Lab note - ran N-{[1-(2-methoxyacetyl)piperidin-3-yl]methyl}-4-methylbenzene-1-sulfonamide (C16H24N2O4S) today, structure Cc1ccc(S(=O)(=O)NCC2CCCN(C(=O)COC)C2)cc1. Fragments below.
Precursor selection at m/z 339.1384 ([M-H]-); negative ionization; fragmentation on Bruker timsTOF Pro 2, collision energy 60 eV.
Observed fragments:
63.9635, 20 <O2S-> / 64.9717, 20 <HO2S-> / 88.0406, 12 <C3H6NO2-> / 91.0563, 34 <C7H7-> / 106.0665, 41 <C7H8N-> / 107.0513, 9 <C7H7O-> / 155.0174, 100 <C7H7O2S-> / 170.0279, 25 <C7H8NO2S-> / 267.1174, 12 <C13H19N2O2S->
